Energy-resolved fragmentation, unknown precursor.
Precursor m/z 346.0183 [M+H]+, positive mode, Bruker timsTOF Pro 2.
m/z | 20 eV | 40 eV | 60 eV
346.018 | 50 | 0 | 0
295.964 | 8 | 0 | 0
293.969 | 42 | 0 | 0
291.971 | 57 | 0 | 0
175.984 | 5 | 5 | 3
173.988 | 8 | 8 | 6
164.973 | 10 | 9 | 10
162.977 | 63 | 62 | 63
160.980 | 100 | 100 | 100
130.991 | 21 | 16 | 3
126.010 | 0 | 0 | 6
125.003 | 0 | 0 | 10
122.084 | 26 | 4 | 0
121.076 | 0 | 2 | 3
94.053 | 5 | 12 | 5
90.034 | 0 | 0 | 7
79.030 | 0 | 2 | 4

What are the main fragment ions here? 291.971 C9H8Cl2N3O2S+; 130.991 C3H3N2O2S+; 122.084 C7H10N2+; 94.053 C5H6N2+
What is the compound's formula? C13H13Cl2N3O2S
Which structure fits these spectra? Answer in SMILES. O=S(=O)(Nc1c(Cl)cccc1Cl)c1ccnn1C1CCC1
